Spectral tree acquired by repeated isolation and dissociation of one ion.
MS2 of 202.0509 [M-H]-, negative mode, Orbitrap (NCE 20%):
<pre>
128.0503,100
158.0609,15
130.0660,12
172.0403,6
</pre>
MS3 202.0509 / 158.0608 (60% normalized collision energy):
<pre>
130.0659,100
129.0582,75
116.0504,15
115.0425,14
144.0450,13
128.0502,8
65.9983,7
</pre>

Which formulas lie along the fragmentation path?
C11H8NO3-, minus CO2 gives C10H8NO-
formula: C11H9NO3
smiles: C(=O)(O)c1c(OC)cnc2ccccc12
name: 3-methoxyquinoline-4-carboxylic acid
